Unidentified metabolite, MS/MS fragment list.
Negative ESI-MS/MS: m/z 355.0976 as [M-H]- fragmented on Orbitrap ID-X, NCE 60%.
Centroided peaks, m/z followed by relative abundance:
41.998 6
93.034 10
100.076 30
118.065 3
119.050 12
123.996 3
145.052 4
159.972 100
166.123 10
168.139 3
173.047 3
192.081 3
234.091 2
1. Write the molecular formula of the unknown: C17H22Cl2N2O2
2. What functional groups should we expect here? amide; benzene ring; piperidine; aryl chloride
3. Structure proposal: c1cc(NC(=O)C2CCN(C(=O)C(C)(C)C)CC2)cc(Cl)c1Cl
4. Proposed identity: N-(3,4-dichlorophenyl)-1-(2,2-dimethylpropanoyl)piperidine-4-carboxamide
